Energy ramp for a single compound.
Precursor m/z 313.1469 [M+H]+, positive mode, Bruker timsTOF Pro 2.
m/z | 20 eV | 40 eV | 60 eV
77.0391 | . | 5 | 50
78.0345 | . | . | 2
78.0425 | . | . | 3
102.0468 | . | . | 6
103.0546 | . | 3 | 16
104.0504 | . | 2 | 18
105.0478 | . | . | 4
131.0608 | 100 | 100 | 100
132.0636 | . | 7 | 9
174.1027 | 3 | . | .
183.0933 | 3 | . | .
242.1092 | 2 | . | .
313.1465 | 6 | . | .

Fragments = 131.0608 C8H7N2+; 77.0391 C6H5+
Formula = C17H17FN4O
Smiles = CN(CC(=O)Nc1cccc(F)c1)Cc1ccc2cn[nH]c2c1
